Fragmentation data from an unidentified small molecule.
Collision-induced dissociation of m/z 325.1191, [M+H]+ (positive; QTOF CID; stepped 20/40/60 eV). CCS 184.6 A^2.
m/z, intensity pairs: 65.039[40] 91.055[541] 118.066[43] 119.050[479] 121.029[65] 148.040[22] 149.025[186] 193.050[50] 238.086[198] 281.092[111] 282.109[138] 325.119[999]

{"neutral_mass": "324.1110", "precursor_ion": "C18H17N2O4+", "fragments": "281.092 C16H13N2O3+, 121.029 C7H5O2+, 119.050 C8H7O+, 91.055 C7H7+", "formula": "C18H16N2O4", "rdbe": "12", "groups": "ester; alcohol; benzene ring", "smiles": "Cc1ccccc1-c1nnc(-c2ccc(C(=O)OCCO)cc2)o1"}
